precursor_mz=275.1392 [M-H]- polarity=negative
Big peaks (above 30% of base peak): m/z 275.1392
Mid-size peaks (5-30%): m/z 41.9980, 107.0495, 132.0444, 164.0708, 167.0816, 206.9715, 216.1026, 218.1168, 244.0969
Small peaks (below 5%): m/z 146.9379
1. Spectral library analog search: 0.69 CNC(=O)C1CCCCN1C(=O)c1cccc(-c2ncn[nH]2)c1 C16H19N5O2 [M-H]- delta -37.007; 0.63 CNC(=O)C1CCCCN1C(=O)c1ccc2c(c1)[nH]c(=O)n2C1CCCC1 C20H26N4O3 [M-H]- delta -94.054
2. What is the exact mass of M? 276.1474
3. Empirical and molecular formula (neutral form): C15H20N2O3
4. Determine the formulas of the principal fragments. 244.0969 C14H14NO3-; 218.1168 C13H16NO2-; 216.1026 C13H14NO2-; 167.0816 C8H11N2O2-; 164.0708 C9H10NO2-; 132.0444 C8H6NO-; 107.0495 C7H7O-; 41.9980 CNO-
5. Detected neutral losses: CH5N (methylamine) to 244.0969
6. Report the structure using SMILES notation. c1c(C(=O)N2CCCCC2C(=O)NC)ccc(C)c1O
7. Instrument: Orbitrap ID-X
8. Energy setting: stepped or merged NCE 20/30/45/60
